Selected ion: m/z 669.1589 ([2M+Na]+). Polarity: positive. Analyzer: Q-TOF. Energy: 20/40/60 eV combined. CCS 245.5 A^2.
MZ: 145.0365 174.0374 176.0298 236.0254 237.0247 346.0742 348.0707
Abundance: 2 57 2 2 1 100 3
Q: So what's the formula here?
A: C16H13N5OS
Q: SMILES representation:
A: c1coc(Cn2nnnc2SCc2cccc3cccnc23)c1
